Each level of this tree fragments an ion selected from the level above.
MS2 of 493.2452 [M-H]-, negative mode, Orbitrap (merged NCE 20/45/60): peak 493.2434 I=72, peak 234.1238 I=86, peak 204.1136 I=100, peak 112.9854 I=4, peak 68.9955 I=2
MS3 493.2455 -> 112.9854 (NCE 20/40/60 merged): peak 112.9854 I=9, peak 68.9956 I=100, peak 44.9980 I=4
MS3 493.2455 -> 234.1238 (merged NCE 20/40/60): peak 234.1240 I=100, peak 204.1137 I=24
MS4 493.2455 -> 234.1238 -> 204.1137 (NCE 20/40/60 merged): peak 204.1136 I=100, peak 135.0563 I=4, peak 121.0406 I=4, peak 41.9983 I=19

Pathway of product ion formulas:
C27H33N4O5- -(C15H17NO3)-> C12H16N3O2- -(CH2O)-> C11H14N3O-
FORMULA	C27H34N4O5
SMILES	COc1ccc(C(=O)C2CCN(CC(=O)N(Cc3nc4c(c(=O)[nH]3)COCC4)CC3CC3)CC2)cc1
NAME	NVP-TNKS656
